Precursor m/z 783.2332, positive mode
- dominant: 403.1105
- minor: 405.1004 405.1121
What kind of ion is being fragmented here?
[2M+Na]+
Identify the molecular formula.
C18H21FN2O4S
IHD?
9
Instrument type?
Bruker timsTOF Pro 2
Collision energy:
40 eV
CCS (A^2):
273.9
